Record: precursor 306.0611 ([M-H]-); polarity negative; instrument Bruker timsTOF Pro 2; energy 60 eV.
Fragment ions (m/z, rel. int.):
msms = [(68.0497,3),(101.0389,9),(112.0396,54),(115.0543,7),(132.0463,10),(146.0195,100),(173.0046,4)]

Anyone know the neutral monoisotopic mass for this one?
307.0678
Precursor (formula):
C15H13FNO3S-
Base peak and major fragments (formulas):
146.0195 C9H6S-, 132.0463 C5H7FNO2-, 112.0396 C5H6NO2-
Which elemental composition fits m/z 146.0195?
C9H6S-
Name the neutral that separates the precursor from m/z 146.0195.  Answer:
C6H7FNO3
Top-ranked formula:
C15H14FNO3S
Equivalents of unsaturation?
9
What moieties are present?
carboxylic acid, amide, benzene ring, pyrrolidine, thiophene
Propose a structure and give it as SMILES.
O=C(Cc1csc2ccccc12)N1CCC(F)(C(=O)O)C1
